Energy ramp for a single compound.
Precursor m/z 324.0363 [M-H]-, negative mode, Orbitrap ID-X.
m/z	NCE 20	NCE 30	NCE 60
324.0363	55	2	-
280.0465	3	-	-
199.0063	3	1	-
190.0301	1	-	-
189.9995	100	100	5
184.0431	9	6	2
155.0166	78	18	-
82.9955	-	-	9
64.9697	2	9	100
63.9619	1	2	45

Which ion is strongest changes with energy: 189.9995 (C6H8NO2S2-) at the low end, 64.9697 (HO2S-) at the high end.
Fragments: 189.9995 C6H8NO2S2-, 155.0166 C7H7O2S-, 64.9697 HO2S-, 63.9619 O2S-
Formula: C14H15NO4S2
Smiles: Cc1ccc(C(=O)O)cc1S(=O)(=O)N(C)Cc1cccs1
